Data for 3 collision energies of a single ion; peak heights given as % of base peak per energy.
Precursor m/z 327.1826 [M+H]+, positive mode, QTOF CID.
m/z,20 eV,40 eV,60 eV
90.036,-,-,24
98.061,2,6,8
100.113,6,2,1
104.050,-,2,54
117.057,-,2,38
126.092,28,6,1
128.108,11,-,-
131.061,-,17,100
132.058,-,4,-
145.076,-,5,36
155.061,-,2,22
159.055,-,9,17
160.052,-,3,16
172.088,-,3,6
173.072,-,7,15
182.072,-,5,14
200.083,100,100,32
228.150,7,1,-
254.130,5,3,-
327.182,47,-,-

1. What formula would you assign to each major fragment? 200.083 C11H10N3O+, 182.072 C11H8N3+, 173.072 C10H9N2O+, 159.055 C9H7N2O+, 155.061 C10H7N2+, 145.076 C9H9N2+, 128.108 C7H14NO+, 126.092 C7H12NO+
2. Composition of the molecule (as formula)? C18H22N4O2
3. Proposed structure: c1ccc(-n2nccc2C)c(NC(=O)C(=O)N(CC)CC(=C)C)c1
4. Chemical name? N-ethyl-N'-[2-(5-methyl-1H-pyrazol-1-yl)phenyl]-N-(2-methylprop-2-en-1-yl)ethanediamide
